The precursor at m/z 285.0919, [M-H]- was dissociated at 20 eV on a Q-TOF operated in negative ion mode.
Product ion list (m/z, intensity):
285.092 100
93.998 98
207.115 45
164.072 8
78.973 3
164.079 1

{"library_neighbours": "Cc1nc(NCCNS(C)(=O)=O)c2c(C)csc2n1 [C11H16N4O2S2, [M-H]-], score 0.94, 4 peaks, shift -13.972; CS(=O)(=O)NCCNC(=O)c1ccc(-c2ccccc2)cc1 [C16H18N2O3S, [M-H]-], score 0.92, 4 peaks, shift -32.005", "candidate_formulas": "C12H18N2O4S (+1.6 ppm), C15H17F3S (-3.9 ppm), C13H11FN6O (+4.7 ppm), C14H19ClO4 (+7.0 ppm); 42 CHNOPSFCl formulas within 10 ppm", "formula": "C12H18N2O4S", "precursor_ion": "C12H17N2O4S-", "fragments": "207.115 C11H15N2O2-, 164.072 C9H10NO2-, 93.998 CH4NO2S-", "rdbe": "5", "smiles": "COCc1ccc(C(=O)NCCNS(C)(=O)=O)cc1"}
